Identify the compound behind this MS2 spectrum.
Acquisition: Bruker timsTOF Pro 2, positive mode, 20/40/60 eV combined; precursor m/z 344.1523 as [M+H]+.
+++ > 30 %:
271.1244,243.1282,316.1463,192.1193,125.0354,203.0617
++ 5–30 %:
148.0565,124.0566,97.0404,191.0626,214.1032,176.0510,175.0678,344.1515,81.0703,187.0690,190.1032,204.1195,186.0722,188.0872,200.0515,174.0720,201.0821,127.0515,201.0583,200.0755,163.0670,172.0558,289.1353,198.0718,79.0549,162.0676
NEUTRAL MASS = 343.1445
PRECURSOR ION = C17H19FN5O2+
FRAGMENTS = 192.1193 C12H15FN+, 176.0510 C10H7FNO+, 148.0565 C9H7FN+, 124.0566 C7H7FN+, 81.0703 C6H9+
FORMULA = C17H18FN5O2
RDBE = 11
GROUPS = amide, benzene ring, aryl fluoride
SMILES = NC(=O)Cn1cc(C(=O)N2CC3(CCCC3)c3c(F)cccc32)nn1
NAME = 2-[4-({4'-fluoro-1',2'-dihydrospiro[cyclopentane-1,3'-indol]-1'-yl}carbonyl)-1H-1,2,3-triazol-1-yl]acetamide
